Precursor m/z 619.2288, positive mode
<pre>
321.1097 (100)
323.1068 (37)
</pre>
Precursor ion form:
[2M+Na]+
Give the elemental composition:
C13H19ClN4O2
What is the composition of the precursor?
C26H38Cl2N8NaO4+
Instrument:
Bruker timsTOF Pro 2
Collision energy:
20/40/60 eV combined
CCS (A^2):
249.4
